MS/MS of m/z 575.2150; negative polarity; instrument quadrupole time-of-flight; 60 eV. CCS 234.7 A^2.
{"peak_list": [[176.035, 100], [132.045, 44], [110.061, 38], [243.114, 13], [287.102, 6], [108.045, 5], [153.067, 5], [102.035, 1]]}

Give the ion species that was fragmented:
[2M-H]-
Molecular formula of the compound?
C15H16N2O4
Elemental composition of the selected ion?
C30H31N4O8-
Q: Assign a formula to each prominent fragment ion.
176.035 C9H6NO3-; 132.045 C8H6NO-; 110.061 C6H8NO-
How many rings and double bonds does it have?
9
What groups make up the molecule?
carboxylic acid; amide; nitrile; benzene ring
SMILES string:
N#CC1(C(=O)NCc2cccc(C(=O)O)c2)CCOCC1
